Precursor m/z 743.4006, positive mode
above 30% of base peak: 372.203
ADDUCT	[2M+H]+
FORMULA	C19H25N5O3
INSTRUMENT	Bruker timsTOF Pro 2
COLLISION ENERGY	40 eV
CCS	271.9
